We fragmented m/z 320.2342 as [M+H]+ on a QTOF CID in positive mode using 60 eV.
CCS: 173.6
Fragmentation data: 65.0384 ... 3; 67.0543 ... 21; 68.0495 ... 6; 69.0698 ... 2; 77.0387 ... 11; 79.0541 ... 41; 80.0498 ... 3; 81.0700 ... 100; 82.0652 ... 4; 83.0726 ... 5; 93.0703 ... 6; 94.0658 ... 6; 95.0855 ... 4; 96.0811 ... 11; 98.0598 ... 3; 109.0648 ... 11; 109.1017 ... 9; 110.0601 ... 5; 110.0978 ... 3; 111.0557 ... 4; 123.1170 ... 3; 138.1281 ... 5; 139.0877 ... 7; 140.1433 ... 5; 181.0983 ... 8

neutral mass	319.2260
formula	C18H29N3O2
fragments	109.0648 C7H9O+; 96.0811 C6H10N+; 81.0700 C6H9+; 79.0541 C6H7+; 67.0543 C5H7+
groups	urea, pyrrolidine
smiles	Cc1noc(C)c1CCCNC(=O)N1CC(C)C2CCCCC21
